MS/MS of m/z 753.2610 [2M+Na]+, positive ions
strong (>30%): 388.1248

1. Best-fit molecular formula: C18H18F3N3O2
2. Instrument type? Bruker timsTOF Pro 2
3. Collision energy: 40 eV
4. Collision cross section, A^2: 262.9
